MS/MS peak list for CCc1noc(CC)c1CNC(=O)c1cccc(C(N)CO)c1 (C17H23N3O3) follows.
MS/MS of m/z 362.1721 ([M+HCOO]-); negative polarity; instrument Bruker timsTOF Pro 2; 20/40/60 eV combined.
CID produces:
<peak_mz>147.0560 149.0719 179.0829 284.1397 286.1557 316.1662</peak_mz>
<I>10 15 13 10 24 100</I>
<label>"C8H7N2O-" "C8H9N2O-" "C9H11N2O2-" "C16H18N3O2-" "C16H20N3O2-" "C17H22N3O3-"</label>
CCS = 197.9
